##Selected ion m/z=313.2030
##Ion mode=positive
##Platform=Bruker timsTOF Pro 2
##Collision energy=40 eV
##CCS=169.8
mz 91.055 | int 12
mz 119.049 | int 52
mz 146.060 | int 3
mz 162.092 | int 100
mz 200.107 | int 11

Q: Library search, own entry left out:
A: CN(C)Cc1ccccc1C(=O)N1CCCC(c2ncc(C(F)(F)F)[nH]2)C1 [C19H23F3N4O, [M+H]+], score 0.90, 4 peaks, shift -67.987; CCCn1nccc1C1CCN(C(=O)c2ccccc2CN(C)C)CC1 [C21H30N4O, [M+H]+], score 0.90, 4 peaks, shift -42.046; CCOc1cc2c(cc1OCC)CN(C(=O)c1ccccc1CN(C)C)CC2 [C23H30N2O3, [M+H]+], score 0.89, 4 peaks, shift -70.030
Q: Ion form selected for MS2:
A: [M+H]+
Q: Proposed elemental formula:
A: C18H24N4O
Q: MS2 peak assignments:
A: 200.107 C13H14NO+, 162.092 C10H12NO+, 119.049 C8H7O+, 91.055 C7H7+
Q: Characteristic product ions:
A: 91.055 = benzyl/tropylium
Q: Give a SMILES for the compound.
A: c1cccc(C(=O)N2CCCC(n3cccn3)C2)c1CN(C)C
